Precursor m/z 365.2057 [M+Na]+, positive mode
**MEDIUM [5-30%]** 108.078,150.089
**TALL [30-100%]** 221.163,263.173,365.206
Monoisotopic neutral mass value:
342.2155
Molecular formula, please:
C17H30N2O5
Identify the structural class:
Epoxides / Oxirane carboxylic acids and derivatives
Identify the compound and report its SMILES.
CCOC(=O)C1OC1C(=O)NC(CC(C)C)C(=O)NCCC(C)C
Compound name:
Aloxistatin
Instrument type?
Orbitrap ID-X
Collision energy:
30% (normalized)
